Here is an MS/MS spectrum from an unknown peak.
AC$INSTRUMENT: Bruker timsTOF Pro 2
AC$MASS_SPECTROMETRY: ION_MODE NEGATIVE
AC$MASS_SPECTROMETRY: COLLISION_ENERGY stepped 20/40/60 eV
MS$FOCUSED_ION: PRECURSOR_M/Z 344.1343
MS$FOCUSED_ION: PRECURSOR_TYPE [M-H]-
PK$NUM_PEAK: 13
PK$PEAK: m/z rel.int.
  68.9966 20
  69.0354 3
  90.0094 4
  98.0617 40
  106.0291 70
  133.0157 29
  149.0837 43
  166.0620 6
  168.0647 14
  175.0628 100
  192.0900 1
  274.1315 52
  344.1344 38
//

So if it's [M-H]-, the molecule itself is 344.1343 + 1.0073 = 345.1416 Da.
Mass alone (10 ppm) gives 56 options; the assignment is C14H18F3N5O2, error +0.9 ppm, RDBE 7.
Can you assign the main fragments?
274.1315 C13H16N5O2-, loss of CHF3
175.0628 C8H7N4O-, loss of C6H10F3NO
149.0837 C7H9N4-, loss of C7H8F3NO2
106.0291 C6H4NO-, loss of C8H13F3N4O
98.0617 C5H8NO-, loss of C9H9F3N4O
Fragment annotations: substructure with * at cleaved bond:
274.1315 *C1(O)CCN(C(=O)Nc2nn(C(C)C)cc2C#N)CC1
175.0628 *C(=O)Nc1nn(C(C)C)cc1C#N
149.0837 *Nc1nn(C(C)C)cc1C#N
98.0617 *N1CCC(*)(O)CC1
These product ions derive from CC(C)n1cc(C#N)c(NC(=O)N2CCC(O)(C(F)(F)F)CC2)n1, molecular formula C14H18F3N5O2.
